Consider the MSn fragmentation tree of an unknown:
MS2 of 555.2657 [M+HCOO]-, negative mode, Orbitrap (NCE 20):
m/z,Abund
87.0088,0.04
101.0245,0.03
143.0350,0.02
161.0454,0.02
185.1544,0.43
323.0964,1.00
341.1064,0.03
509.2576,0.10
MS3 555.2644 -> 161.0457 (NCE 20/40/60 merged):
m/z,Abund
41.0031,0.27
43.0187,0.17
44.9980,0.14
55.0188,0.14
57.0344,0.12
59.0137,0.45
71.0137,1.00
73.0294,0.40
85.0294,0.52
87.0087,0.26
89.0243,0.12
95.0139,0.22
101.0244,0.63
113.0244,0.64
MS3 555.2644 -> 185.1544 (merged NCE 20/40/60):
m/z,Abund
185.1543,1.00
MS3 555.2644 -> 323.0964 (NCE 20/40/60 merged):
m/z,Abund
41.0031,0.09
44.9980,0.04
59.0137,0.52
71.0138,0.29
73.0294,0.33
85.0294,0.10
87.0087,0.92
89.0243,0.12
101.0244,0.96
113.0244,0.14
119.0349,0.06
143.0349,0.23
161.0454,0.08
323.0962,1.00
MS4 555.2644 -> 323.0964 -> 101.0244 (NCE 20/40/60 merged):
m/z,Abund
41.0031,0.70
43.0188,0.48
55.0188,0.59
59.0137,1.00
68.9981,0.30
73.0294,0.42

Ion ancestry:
C24H43O14- -(C18H34O9)-> C6H9O5-
C24H43O14- -(C13H22O12)-> C11H21O2-
C24H43O14- -(C12H24O4)-> C12H19O10- -(C8H14O7)-> C4H5O3-
Q: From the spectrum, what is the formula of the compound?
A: C23H42O12
Q: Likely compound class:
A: Lipids and lipid-like molecules > Saccharolipids
Q: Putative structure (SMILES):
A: CC(C)CCCCCCCC(=O)OCC1OC(OC2OC(CO)C(O)C(O)C2O)C(O)C(O)C1O
